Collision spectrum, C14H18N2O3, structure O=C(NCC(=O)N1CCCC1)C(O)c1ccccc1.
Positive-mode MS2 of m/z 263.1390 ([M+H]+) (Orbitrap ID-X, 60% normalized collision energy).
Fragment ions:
70.0653	11	C4H8N+
72.0810	50	C4H10N+
79.0545	8	C6H7+
84.0810	14	C5H10N+
91.0545	100	C7H7+
107.0496	3	C7H7O+
112.0761	3	C6H10NO+
118.0656	32	C8H8N+
129.1029	3	C6H13N2O+
